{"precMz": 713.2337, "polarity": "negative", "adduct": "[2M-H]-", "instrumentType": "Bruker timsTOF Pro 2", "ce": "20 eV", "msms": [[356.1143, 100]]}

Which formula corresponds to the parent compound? C19H19NO6
